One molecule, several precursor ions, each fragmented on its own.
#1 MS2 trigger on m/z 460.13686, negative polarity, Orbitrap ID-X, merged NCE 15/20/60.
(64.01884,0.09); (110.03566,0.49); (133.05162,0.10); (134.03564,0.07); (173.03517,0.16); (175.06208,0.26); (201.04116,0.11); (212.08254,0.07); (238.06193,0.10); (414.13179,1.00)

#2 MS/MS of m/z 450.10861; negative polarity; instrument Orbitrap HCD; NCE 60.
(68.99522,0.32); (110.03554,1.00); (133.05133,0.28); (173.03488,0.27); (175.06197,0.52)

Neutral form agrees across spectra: 415.1387 from 460.13686 as [M+HCOO]-, 415.1392 from 450.10861 as [M+Cl]-.
FORMULA	C21H17N7O3
FRAGMENTS	from the [M+Cl]- precursor, 175.06197 C8H7N4O-; 133.05133 C6H5N4-
SMILES	Cc1c(C(=O)Nc2cccc(C(=O)Nc3ccncc3)c2)cnn1-c1ccc(=O)[nH]n1
